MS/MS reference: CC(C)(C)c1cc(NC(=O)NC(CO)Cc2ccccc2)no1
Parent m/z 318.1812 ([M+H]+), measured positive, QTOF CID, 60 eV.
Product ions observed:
| M/Z | Abundance | ion |
| ---: | ---: | ---: |
| 77.0397 | 3 | C6H5+ |
| 79.0551 | 5 | C6H7+ |
| 86.0974 | 4 |  |
| 91.0549 | 100 | C7H7+ |
| 105.0704 | 6 | C8H9+ |
| 115.0549 | 15 | C9H7+ |
| 117.0703 | 16 | C9H9+ |
| 141.1026 | 11 | C7H13N2O+ |
| 167.0823 | 3 | C8H11N2O2+ |
